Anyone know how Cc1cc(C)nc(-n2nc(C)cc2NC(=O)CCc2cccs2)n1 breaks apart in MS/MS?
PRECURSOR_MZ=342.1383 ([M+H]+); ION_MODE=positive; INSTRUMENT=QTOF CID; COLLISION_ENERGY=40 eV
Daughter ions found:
204.1250|100 <C10H14N5+>; 97.0116|16 <C5H5S+>; 123.0800|10; 218.0757|4 <C11H12N3S+>; 187.0988|3 <C10H11N4+>; 136.0887|2
CCS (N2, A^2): 177.3
